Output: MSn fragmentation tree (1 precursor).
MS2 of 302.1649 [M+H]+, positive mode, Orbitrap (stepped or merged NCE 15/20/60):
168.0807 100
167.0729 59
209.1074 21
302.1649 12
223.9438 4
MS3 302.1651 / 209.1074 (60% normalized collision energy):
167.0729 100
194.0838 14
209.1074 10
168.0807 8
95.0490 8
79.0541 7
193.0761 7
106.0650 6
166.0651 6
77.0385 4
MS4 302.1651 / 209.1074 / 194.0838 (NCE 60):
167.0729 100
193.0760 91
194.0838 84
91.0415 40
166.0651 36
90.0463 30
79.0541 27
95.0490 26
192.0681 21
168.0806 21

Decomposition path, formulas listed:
C20H20N3+, minus C6H7N gives C14H13N2+, minus CH3 gives C13H10N2+
formula: C20H19N3
smiles: CC(=NN(c1ccccc1)c1ccccc1)c1ccc(N)cc1
name: 4-[(1E)-1-(diphenylhydrazinylidene)ethyl]aniline
